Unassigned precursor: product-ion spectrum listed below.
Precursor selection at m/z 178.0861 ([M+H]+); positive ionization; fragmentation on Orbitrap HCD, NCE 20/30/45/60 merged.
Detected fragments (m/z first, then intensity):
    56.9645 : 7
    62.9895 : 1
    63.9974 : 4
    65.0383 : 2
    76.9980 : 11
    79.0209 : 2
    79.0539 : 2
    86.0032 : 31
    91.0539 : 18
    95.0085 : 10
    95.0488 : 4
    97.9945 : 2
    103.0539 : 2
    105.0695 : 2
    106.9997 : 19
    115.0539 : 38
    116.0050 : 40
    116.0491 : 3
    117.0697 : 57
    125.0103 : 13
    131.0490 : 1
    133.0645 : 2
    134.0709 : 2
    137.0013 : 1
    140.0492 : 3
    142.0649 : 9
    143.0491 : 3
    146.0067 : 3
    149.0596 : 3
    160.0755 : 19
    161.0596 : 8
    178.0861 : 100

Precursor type [M+H]+; M(neutral) = 178.0861 - 1.0073 = 177.0788 Da.
There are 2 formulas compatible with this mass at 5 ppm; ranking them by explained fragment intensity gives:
C10H11NO2 -0.9 ppm, 56%
C5H12ClN5 +4.0 ppm, 6%
m/z 117.0697 -> C9H9+ (from C10H11NO2); no match within C5H12ClN5.
The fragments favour C10H11NO2 (-0.9 ppm; RDBE 6).
Fragments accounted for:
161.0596 C10H9O2+, loss of ammonia (H3N)
160.0755 C10H10NO+, loss of water (H2O)
142.0649 C10H8N+, loss of two waters (H4O2)
117.0697 C9H9+, loss of CH3NO2
115.0539 C9H7+, loss of CH5NO2
95.0488 C6H7O+, loss of C4H5NO
91.0539 C7H7+, loss of C3H5NO2; benzyl/tropylium
So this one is 1,2,3,4-tetrahydroisoquinoline-5-carboxylic acid, C10H11NO2, with SMILES c12cccc(C(=O)O)c1CCNC2.
